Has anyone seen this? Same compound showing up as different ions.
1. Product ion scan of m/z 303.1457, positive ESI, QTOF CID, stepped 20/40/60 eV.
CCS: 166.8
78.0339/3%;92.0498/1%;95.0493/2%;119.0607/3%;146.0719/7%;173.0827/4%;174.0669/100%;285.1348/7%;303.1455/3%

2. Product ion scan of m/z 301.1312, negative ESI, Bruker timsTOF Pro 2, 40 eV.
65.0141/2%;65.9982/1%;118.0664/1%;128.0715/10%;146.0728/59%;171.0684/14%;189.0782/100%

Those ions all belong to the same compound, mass 302.1384 from 303.1457 as [M+H]+; 302.1385 from 301.1312 as [M-H]-.
formula	C15H18N4O3
fragments	from the [M+H]+ precursor, 285.1348 C15H17N4O2+; 174.0669 C9H8N3O+; 173.0827 C9H9N4+; 146.0719 C8H8N3+
smiles	Cc1cc(C)n2ncc(C(=O)NC3CCCC3C(=O)O)c2n1
